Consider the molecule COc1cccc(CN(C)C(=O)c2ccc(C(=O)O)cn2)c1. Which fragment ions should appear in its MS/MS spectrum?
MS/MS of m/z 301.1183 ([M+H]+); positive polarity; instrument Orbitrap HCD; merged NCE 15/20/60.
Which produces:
65.0387 4 C5H5+
78.0466 4 C6H6+
91.0545 38 C7H7+
95.0494 8 C6H7O+
106.0417 3 C7H6O+
121.0646 100 C8H9O+
